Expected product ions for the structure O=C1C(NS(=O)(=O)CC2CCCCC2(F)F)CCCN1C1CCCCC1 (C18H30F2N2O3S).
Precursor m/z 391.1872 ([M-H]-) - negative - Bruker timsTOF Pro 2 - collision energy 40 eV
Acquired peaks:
dominant: 63.9629 [O2S-],259.1126 [C11H19N2O3S-],371.1819 [C18H28FN2O3S-]
intermediate: 177.0393 [C7H10FO2S-],241.1021 [C11H17N2O2S-],258.1049 [C11H18N2O3S-],391.1870 [C18H29F2N2O3S-]
minor: 111.0558 [C5H7N2O-],160.1145,195.1472,195.1515,197.0443
Ion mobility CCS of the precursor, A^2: 193.6
